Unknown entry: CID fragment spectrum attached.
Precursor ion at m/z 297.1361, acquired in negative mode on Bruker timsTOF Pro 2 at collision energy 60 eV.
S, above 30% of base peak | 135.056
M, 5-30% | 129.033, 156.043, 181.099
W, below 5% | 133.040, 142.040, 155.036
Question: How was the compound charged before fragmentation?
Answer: [M-H]-
Question: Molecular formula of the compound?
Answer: C16H18N4O2
Question: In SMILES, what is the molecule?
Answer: CCOC1(c2nc(-c3nccc4[nH]ccc34)no2)CCCC1
